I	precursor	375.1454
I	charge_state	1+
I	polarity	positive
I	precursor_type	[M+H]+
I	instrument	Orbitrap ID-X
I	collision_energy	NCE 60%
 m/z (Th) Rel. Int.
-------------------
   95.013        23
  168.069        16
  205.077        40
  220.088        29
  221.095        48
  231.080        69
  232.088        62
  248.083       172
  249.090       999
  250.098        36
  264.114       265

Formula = C21H18N4O3
Smiles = COc1ccc2c(n1)c(CCNC(=O)c1ccco1)c1n2Cc2cccnc2-1
Name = nmdpef
